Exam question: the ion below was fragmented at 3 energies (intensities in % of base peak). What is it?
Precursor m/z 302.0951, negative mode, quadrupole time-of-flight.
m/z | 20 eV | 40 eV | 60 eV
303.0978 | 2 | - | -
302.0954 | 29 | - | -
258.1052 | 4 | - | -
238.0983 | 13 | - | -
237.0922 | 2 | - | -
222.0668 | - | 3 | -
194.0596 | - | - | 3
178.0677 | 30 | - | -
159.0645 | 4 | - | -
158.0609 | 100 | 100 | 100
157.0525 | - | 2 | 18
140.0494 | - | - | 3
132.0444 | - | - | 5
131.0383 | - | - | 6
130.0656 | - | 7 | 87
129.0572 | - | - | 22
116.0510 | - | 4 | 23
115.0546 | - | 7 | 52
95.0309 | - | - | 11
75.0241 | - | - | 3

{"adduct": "[M-H]-", "formula": "C15H14FN3O3", "smiles": "O=C(O)Cn1ccc(NC(=O)C2(c3ccccc3F)CC2)n1"}
